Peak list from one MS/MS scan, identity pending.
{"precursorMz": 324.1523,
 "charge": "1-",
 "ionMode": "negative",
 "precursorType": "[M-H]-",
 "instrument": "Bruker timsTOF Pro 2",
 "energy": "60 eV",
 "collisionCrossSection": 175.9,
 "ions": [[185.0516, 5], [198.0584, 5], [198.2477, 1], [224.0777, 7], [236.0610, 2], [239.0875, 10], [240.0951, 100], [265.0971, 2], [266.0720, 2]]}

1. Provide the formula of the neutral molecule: C19H20FN3O
2. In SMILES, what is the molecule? CC(=O)Nc1c(C)cccc1-c1nc2ccc(F)cc2n1C(C)C
